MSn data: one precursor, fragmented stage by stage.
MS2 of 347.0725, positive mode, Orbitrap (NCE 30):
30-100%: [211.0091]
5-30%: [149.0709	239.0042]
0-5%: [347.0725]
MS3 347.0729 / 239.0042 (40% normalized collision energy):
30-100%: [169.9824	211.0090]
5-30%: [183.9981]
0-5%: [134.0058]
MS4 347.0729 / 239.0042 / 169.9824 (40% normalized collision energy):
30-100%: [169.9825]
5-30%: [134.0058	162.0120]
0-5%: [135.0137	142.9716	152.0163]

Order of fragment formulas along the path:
C16H16ClN4OS+, minus C6H8N2 gives C10H8ClN2OS+, minus C3H3NO gives C7H5ClNS+
Which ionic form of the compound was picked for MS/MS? [M+H]+
What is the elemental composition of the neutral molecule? C16H15ClN4OS
Structure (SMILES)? CN(CC(=O)NCc1ccncc1)c1nc2c(Cl)cccc2s1
